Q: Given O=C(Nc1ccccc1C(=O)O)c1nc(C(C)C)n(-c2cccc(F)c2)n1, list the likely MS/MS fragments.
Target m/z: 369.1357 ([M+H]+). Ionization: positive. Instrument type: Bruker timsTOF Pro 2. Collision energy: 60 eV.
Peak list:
mz = [75.023, 83.029, 90.034, 92.050, 95.029, 107.029, 108.025, 120.044, 135.036, 146.024, 163.031, 232.089]
I = [9, 28, 59, 25, 77, 40, 52, 20, 100, 84, 9, 17]
CCS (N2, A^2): 191.2
